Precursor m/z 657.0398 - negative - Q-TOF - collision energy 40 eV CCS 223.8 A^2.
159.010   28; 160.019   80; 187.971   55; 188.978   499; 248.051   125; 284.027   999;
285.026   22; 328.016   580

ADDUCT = [2M-H]-
FORMULA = C12H12ClN3O4S
FRAGMENTS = 188.978 C7H6ClO2S-; 160.019 C4H6N3O2S-
RDBE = 8
NAME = 3-chloro-2-methyl-5-[(1-methyl-1H-pyrazol-3-yl)sulfamoyl]benzoic acid
SMILES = Cc1c(Cl)cc(S(=O)(=O)Nc2ccn(C)n2)cc1C(=O)O
